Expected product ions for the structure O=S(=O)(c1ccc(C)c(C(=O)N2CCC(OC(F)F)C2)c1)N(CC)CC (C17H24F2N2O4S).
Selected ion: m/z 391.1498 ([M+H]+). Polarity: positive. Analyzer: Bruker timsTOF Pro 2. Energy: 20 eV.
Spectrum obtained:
72.0809 26 C4H10N+
183.0115 33 C8H7O3S+
201.0022 39
254.0852 968
256.0829 58
323.1423 111 C16H23N2O3S+
391.1501 999 C17H25F2N2O4S+
Ion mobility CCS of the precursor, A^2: 191.0
